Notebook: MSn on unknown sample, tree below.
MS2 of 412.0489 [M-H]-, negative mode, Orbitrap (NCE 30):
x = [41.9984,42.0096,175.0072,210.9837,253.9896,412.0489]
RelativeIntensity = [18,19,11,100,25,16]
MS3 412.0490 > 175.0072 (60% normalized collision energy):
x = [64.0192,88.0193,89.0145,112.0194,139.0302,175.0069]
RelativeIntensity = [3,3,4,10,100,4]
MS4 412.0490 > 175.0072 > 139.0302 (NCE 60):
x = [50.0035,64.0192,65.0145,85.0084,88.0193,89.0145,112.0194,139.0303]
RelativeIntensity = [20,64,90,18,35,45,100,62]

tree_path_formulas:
C18H12Cl2N7O- -(C9H8ClN5O)-> C9H4ClN2- -(ClH)-> C9H3N2-
Q: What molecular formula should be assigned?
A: C18H13Cl2N7O
Q: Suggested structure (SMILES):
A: c1(Cl)cc(Cl)ccc1-n1ccc(C(=O)NC(c2ccccc2)c2nn[nH]n2)n1
